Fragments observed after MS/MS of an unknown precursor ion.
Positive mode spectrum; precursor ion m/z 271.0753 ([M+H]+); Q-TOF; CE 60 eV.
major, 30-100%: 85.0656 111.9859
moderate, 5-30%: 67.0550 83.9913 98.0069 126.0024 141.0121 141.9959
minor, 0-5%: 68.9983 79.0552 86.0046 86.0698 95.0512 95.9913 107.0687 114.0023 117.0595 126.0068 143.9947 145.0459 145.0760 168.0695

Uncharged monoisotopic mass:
270.0674
Label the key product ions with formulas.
141.9959 C5H4NO2S+, 141.0121 C5H5N2OS+, 111.9859 C4H2NOS+, 85.0656 C5H9O+, 83.9913 C3H2NS+
Identify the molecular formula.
C11H14N2O4S
What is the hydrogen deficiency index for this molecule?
6
Substructures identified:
carboxylic acid; amide; thiazole
Resolved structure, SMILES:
O1CCCCC1C(=O)NCc1nc(C(=O)O)cs1
